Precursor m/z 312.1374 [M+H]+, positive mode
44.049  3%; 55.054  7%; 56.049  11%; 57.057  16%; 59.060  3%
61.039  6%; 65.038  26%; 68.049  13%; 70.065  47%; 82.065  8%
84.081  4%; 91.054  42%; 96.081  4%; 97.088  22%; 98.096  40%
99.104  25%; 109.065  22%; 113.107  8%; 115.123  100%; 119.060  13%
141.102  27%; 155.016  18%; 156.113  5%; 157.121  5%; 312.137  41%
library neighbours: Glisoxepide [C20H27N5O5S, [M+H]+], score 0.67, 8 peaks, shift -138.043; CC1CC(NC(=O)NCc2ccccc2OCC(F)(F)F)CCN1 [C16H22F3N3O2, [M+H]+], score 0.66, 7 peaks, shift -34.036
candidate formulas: C12H23F2N3S2 (-0.1 ppm), C14H21N3O3S (-0.8 ppm), C12H23FNO5P (+1.1 ppm), C12H15F2N7O (-1.6 ppm), C14H19ClFN5 (-3.8 ppm); 17 CHNOPSFCl formulas within 5 ppm
formula: C14H21N3O3S
precursor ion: C14H22N3O3S+
groups: sulfonamide, urea, benzene ring
smiles: Cc1ccc(S(=O)(=O)NC(=O)NN2CCCCCC2)cc1
name: tolazamide
instrument: Orbitrap ID-X, MSn scans merged into one pseudo-MS2
collision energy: stepped or merged NCE 20/30/40/60
